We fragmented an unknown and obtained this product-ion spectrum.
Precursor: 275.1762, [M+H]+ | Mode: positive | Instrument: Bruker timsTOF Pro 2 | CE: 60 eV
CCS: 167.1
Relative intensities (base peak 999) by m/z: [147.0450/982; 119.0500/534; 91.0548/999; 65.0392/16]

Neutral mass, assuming [M+H]+: 275.1762 - 1.0073 = 274.1689 Da.
For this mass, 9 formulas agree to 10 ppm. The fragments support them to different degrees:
C9H22N8S +0.4 ppm, 100%
C16H22N2O2 +2.9 ppm, 100%
C11H23ClN6 +6.0 ppm, 61%
Coverage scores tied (C16H22N2O2, C9H22N8S); formula set to C16H22N2O2 (+2.9 ppm, RDBE 7).
Peak-by-peak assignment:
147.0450 C9H7O2+, loss of C7H16N2
119.0500 C8H7O+, loss of C8H16N2O
91.0548 C7H7+, loss of C9H16N2O2; benzyl/tropylium
Output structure CC(N)C1CCCN(C(=O)c2ccc3c(c2)CCO3)C1, formula C16H22N2O2.
